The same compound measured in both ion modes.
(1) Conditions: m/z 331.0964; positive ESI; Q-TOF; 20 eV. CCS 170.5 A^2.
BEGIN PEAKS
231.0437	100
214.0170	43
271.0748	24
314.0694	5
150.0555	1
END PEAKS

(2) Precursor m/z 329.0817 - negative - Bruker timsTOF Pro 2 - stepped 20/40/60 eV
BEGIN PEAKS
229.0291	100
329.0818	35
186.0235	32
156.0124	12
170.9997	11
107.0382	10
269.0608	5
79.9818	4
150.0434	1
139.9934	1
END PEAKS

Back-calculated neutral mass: 330.0891 from 331.0964 as [M+H]+, 330.0890 from 329.0817 as [M-H]-.
1. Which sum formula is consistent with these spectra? C13H18N2O6S
2. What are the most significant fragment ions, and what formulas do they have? from the [M-H]- precursor, 229.0291 C8H9N2O4S-; 186.0235 C7H8NO3S-; 170.9997 C6H5NO3S-; 156.0124 C6H6NO2S-; 107.0382 C6H5NO-
3. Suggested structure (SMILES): COc1ccc(S(=O)(=O)NC(C)(C)CC(=O)O)cc1C(N)=O
4. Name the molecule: 3-(3-carbamoyl-4-methoxybenzenesulfonamido)-3-methylbutanoic acid
